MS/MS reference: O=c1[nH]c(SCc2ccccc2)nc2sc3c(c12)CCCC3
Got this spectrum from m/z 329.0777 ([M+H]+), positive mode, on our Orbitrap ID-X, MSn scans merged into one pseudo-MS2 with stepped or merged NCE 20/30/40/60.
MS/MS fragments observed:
S [above 30% of base peak]: 65.038 91.054
M [5-30%]: 51.023 329.077
W [below 5%]: 41.039 63.023
